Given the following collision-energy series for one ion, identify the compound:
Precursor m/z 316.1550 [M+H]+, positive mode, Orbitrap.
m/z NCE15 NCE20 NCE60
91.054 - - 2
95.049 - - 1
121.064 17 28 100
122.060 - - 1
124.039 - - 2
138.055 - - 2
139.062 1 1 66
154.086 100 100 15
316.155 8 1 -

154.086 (C8H12NO2+) rules the low-energy spectrum, and 121.064 (C8H9O+) rules the high-energy one.
Assign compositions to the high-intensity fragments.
154.086 C8H12NO2+; 139.062 C7H9NO2+; 121.064 C8H9O+
Suggest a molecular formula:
C18H21NO4
Proposed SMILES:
COc1ccc(CCC(=O)Nc2cc(OC)ccc2OC)cc1
